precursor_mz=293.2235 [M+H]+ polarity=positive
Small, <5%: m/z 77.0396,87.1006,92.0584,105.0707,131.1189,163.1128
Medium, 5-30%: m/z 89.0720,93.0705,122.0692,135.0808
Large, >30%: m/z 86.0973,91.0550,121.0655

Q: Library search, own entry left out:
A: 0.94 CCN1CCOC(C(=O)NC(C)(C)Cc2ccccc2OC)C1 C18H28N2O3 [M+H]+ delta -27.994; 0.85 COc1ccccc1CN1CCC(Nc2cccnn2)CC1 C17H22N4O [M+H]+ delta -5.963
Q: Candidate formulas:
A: C16H33ClO2 (-2.3 ppm), C17H28N2O2 (+3.9 ppm), C12H26F2N6 (-8.5 ppm), C10H25FN8O (+9.2 ppm), C22H28 (-9.8 ppm); 10 CHNOPSFCl formulas within 10 ppm
Q: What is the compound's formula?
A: C17H28N2O2
Q: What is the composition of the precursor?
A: C17H29N2O2+
Q: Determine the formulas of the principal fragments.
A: 131.1189 C6H15N2O+; 121.0655 C8H9O+; 105.0707 C8H9+; 93.0705 C7H9+; 91.0550 C7H7+; 89.0720 C3H9N2O+; 86.0973 C5H12N+
Q: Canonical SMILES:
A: COc1ccccc1CC(C)(C)NC(=O)CN(C)C(C)C
Q: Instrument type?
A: Bruker timsTOF Pro 2
Q: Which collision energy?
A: 40 eV
Q: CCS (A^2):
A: 174.0
